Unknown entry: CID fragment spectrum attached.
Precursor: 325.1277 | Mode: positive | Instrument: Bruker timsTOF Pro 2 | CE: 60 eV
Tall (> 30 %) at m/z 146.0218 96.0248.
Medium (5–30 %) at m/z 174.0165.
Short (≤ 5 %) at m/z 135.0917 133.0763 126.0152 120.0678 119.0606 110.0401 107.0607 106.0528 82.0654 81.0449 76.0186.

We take [M+H]+, so the intact neutral weighs 325.1277 - 1.0073 = 324.1204 Da.
formula_candidates=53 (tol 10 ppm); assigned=C15H15F3N4O; error=+1.9 ppm; rdbe=9
Going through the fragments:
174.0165 C7H3F3NO+, loss of C8H13N3
146.0218 C6H3F3N+, loss of C9H13N3O
120.0678 C7H8N2+, loss of C8H8F3N2O
119.0606 C7H7N2+, loss of C8H9F3N2O
107.0607 C6H7N2+, loss of C9H9F3N2O
76.0186 C5H2N+, loss of C10H14F3N3O
Structural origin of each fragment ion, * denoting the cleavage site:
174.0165 *C(=O)c1cccnc1C(F)(F)F
146.0218 *c1cccnc1C(F)(F)F
76.0186 *c1cccnc1*
ID: O=C(c1cccnc1C(F)(F)F)N1CCC(c2ncc[nH]2)CC1  FORMULA: C15H15F3N4O
